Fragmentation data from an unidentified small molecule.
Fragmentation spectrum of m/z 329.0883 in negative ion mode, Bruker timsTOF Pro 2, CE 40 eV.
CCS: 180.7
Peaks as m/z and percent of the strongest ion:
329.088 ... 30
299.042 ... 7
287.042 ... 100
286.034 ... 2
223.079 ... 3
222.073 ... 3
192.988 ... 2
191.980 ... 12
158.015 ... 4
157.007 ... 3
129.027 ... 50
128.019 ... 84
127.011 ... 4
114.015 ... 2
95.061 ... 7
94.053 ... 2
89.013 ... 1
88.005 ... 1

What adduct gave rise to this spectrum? [M-H]-
Losses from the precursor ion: C3H6 (propene) to 287.042
Formula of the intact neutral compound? C13H16F2N4O2S
Best-matching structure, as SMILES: Cc1nn(C(C)C)c(C)c1S(=O)(=O)Nc1cc(F)nc(F)c1
